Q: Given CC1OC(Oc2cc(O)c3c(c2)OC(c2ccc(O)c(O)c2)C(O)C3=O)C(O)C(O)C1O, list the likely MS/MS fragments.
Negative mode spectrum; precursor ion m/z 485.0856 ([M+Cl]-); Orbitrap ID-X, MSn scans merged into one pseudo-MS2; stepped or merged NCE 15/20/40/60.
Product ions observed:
m/z 57.034 intensidad 9.8; m/z 125.024 intensidad 57.1; m/z 151.003 intensidad 22.8; m/z 153.019 intensidad 17.7
m/z 178.998 intensidad 9.8; m/z 285.039 intensidad 36.7; m/z 303.050 intensidad 100.0; m/z 449.107 intensidad 81.3
